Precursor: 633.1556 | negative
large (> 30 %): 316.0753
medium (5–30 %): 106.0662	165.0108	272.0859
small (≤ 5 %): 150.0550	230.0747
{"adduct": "[2M-H]-", "formula": "C17H16ClNO3", "smiles": "Cc1ccc(C(=O)O)cc1NC(=O)CCc1cccc(Cl)c1", "instrument": "Bruker timsTOF Pro 2", "collision_energy": "stepped 20/40/60 eV", "ccs": "248.6"}
